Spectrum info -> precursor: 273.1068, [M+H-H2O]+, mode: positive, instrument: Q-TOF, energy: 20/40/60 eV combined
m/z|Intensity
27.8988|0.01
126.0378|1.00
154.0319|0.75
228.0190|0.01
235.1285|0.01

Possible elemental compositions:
C12H19FN2O3S (+0.2 ppm), C9H20F2N2O4S (-3.8 ppm), C15H18N2O2S (+4.1 ppm), C10H16F2N6S (-8.4 ppm), C20H18S (-9.8 ppm); 41 CHNOPSFCl formulas within 10 ppm
Deduce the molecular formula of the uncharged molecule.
C15H18N2O2S
Assign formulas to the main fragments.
154.0319 C7H8NOS+, 126.0378 C6H8NS+
Connectivity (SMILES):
C(C)Cc1ncc(C(=O)NCc2ccccc2CO)s1
